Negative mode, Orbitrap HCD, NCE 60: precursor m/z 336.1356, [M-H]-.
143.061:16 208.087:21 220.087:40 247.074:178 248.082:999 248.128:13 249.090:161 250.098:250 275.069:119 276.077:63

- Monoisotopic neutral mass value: 337.1426
- Molecular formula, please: C19H19N3O3
- Which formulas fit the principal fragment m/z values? 276.077 C16H10N3O2-; 250.098 C15H12N3O-; 248.082 C15H10N3O-; 220.087 C14H10N3-
- Best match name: PROPAN-2-YL 4-[(4-HYDROXYPHENYL)AMINO]-7-METHYL-1,8-NAPHTHYRIDINE-3-CARBOXYLATE
- Output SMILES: Cc1ccc2c(Nc3ccc(O)cc3)c(C(=O)OC(C)C)cnc2n1
